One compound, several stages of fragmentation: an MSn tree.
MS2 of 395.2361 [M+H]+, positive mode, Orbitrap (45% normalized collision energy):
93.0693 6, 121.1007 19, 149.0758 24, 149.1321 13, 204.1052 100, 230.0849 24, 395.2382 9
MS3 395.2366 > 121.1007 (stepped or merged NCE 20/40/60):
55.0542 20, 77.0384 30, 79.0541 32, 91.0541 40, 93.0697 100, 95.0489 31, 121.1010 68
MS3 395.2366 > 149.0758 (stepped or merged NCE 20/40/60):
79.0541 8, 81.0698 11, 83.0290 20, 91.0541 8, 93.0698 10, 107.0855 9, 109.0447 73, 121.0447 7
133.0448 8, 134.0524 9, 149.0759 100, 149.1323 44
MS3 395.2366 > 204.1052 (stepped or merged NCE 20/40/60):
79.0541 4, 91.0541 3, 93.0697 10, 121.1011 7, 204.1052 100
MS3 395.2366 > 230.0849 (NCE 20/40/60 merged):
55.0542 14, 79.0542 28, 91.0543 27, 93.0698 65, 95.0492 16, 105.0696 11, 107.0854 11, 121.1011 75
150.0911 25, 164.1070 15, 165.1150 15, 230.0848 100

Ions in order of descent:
C21H35N2O3S+ -(C12H22N2O3S)-> C9H13+
C21H35N2O3S+ -(C12H17NO)-> C9H18NO2S+
C21H35N2O3S+ -(C11H19N)-> C10H16NO3S+
1. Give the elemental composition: C21H34N2O3S
2. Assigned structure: O=C(NCC12CC3CC(CC(C3)C1)C2)N1CCC2(CC1)CCS(=O)(=O)CC2
